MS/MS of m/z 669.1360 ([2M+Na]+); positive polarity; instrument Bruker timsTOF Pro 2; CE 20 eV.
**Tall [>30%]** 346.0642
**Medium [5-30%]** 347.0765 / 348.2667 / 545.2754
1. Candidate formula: C14H14FN3O3S
